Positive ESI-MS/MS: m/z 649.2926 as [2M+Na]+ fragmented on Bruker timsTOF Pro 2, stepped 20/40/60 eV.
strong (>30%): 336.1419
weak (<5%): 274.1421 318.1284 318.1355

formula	C15H23NO6
fragments	336.1419 C15H23NNaO6+; 274.1421 C14H21NNaO3+
groups	carboxylic acid, alcohol, carbamate, piperidine
smiles	O=C(OC1CCOC1)N1CCCC(O)(C2(C(=O)O)CCC2)C1
